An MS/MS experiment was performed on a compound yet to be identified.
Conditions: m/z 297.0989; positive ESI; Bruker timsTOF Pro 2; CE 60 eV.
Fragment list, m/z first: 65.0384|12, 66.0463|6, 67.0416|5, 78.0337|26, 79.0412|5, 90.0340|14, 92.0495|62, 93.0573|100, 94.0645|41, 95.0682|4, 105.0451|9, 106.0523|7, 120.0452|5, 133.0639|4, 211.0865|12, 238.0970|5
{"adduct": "[M+H]+", "neutral_mass": "296.0909", "precursor_ion": "C15H13N4O3+", "formula": "C15H12N4O3", "groups": "amide, benzene ring, pyridine", "smiles": "Cc1ccc(C(=O)Nc2ccc(-c3noc(=O)[nH]3)cc2)cn1"}
